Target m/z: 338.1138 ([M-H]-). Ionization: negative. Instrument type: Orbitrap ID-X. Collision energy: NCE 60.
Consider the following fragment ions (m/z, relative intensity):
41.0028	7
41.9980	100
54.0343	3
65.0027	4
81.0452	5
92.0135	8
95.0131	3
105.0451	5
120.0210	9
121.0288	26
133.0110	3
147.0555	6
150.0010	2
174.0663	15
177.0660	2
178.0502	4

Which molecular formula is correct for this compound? C18H17N3O4
Any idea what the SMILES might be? c1cc(CNC(=O)c2ccc(C(=O)OC)cc2)oc1-c1ccnn1C
